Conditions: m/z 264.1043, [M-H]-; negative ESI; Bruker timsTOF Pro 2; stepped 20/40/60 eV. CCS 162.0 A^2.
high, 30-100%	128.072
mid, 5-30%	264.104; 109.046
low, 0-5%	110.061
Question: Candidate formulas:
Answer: C14H16FNO3 (+0.6 ppm), C7H16FN7OS (-2.0 ppm), C11H17F2NO4 (-3.7 ppm), C9H16F5NO2 (+5.5 ppm), C7H13F2N7O2 (+6.4 ppm); 17 CHNOPSFCl formulas within 10 ppm
Question: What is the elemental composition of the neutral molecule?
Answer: C14H16FNO3
Question: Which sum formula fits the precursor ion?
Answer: C14H15FNO3-
Question: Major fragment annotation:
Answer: 128.072 C6H10NO2-; 109.046 C7H6F-
Question: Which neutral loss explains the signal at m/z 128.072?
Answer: C8H5FO
Question: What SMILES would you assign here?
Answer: C1CC(C(=O)O)CC1NC(=O)Cc1ccccc1F
